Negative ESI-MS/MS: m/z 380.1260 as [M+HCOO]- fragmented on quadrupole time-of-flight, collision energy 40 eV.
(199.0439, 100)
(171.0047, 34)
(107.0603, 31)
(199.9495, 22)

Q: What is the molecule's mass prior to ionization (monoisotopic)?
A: 335.1304
Q: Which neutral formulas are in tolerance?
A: C16H18FN3O4 (-1.0 ppm), C16H24ClF2NS (-2.4 ppm), C18H22ClNO3 (-3.1 ppm), C16H21N3O3S (-7.7 ppm); 60 CHNOPSFCl formulas within 10 ppm
Q: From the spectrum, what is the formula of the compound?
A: C16H21N3O3S
Q: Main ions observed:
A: 199.0439 C9H11O3S-, 107.0603 C6H7N2-
Q: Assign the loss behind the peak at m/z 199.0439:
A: C8H11N3O2
Q: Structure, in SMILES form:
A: CCOc1ccc(S(=O)(=O)N2Cc3c[nH]nc3C(C)C2)cc1C
